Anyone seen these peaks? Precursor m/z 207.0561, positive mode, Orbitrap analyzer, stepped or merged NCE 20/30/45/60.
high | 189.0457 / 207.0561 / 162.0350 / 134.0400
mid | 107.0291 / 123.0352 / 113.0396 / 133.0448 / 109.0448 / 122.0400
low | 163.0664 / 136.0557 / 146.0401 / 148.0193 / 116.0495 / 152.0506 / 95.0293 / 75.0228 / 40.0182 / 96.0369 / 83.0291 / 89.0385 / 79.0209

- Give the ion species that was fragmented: [M+H]+
- Elemental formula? C10H7FN2O2
- Major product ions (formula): 189.0457 C10H6FN2O+; 163.0664 C9H8FN2+; 109.0448 C7H6F+
- Do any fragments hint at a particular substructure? 109.0448 = fluorobenzyl
- Structure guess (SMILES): O=C(O)c1cn[nH]c1-c1ccc(F)cc1
